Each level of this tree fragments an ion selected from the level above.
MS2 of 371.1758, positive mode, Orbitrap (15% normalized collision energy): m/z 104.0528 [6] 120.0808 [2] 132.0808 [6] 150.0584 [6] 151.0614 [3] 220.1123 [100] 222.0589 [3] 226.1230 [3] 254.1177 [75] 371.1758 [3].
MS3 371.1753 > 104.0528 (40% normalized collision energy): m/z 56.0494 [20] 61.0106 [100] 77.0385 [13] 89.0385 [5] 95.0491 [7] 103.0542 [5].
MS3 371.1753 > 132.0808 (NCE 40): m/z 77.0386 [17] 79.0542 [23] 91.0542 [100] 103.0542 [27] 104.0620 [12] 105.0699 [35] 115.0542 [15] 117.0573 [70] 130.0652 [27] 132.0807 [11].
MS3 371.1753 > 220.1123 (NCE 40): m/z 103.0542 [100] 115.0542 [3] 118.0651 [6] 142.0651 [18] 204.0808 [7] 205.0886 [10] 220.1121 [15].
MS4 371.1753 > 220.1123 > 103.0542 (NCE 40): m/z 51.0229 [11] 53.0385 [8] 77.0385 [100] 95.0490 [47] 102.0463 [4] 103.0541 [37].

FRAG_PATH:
C24H23N2O2+ -(C15H13NO2)-> C9H10N+
C24H23N2O2+ -(C8H9NO2)-> C16H14N+ -(C8H7N)-> C8H7+
Ion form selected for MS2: [M+H]+
Identify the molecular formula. C24H22N2O2
SMILES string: O=C(COc1ccccc1)NCC(c1ccccc1)c1c[nH]c2ccccc12
